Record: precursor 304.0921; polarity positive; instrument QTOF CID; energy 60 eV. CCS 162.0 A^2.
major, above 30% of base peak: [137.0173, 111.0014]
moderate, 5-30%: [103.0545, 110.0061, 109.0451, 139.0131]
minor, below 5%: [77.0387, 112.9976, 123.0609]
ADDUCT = [M+H]+
NEUTRAL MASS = 303.0842
PRECURSOR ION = C15H15FN3OS+
FRAGMENTS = 137.0173 C6H5N2S+; 109.0451 C7H6F+; 103.0545 C8H7+
DIAGNOSTIC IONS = 109.0451 = fluorobenzyl, 77.0387 = phenyl
FORMULA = C15H14FN3OS
RDBE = 10
SMILES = O=C(CCc1ccccc1F)NCc1cn2ccsc2n1
NAME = 3-(2-fluorophenyl)-N-({imidazo[2,1-b][1,3]thiazol-6-yl}methyl)propanamide
